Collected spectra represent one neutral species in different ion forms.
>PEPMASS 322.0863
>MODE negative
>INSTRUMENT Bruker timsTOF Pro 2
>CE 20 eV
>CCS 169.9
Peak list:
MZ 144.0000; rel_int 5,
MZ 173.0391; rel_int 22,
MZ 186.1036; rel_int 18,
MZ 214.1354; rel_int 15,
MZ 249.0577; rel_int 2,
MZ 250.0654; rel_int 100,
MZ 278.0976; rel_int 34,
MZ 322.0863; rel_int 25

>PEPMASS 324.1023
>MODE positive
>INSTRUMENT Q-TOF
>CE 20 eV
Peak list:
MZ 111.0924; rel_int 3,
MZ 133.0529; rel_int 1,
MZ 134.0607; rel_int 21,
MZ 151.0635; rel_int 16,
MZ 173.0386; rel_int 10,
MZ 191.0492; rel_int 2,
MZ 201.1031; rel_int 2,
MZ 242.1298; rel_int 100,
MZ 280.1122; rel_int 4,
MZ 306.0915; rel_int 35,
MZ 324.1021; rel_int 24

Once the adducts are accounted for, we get 323.0936 from 322.0863 as [M-H]-; 323.0950 from 324.1023 as [M+H]+.
formula	C14H17N3O4S
fragments	from the [M+H]+ precursor, 306.0915 C14H16N3O3S+; 280.1122 C13H18N3O2S+; 151.0635 C8H9NO2+; 134.0607 C8H8NO+
smiles	CCn1cc(S(=O)(=O)N(C)c2ccccc2C(=O)O)nc1C
name	2-(N-methyl-1-ethyl-2-methyl-1H-imidazole-4-sulfonamido)benzoic acid
